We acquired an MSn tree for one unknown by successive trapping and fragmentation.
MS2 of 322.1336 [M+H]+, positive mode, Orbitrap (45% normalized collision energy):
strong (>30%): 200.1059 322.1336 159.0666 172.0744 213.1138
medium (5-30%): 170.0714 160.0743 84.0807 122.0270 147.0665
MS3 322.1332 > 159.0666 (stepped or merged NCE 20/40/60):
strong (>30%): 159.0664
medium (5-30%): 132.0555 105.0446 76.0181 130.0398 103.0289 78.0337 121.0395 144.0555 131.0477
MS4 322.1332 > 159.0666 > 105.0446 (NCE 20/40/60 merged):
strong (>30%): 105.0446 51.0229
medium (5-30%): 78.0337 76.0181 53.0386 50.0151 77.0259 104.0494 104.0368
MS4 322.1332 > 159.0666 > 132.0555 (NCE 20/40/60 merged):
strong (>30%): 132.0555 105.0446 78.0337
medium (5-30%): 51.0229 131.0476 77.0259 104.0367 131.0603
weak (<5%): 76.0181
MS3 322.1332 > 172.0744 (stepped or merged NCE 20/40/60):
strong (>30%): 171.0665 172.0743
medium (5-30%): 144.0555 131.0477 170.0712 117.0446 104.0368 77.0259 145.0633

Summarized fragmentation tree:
C14H20N5O2S+ -(C6H13NO2S)-> C8H7N4+ -(C2H2N2)-> C6H5N2+
C14H20N5O2S+ -(C6H13NO2S)-> C8H7N4+ -(CHN)-> C7H6N3+
C14H20N5O2S+ -(C5H12NO2S)-> C9H8N4+
formula	C14H19N5O2S
smiles	CN(C1CCCN(c2ncnc3cnccc23)C1)S(C)(=O)=O
